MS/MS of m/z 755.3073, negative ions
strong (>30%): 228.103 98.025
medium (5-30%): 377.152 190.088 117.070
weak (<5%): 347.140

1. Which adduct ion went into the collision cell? [2M-H]-
2. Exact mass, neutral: 378.1580
3. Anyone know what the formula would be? C22H22N2O4
4. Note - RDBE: 13
5. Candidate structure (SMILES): O=C(O)C1CN(C(=O)C2CC(=O)N(c3ccccc3)C2)CC1c1ccccc1
6. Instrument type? Bruker timsTOF Pro 2
7. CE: 60 eV
8. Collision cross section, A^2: 272.7
